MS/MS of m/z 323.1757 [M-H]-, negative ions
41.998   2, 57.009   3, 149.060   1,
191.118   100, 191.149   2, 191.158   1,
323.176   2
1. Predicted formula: C20H24N2O2
2. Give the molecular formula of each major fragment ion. 191.118 C11H15N2O-
3. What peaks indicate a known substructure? 41.998 = cyanate
4. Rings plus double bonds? 10
5. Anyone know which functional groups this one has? amide, benzene ring
6. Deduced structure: CC(C)(C)c1ccc(C(=O)NNC(=O)CCc2ccccc2)cc1
7. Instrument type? Orbitrap ID-X
8. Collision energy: NCE 45%
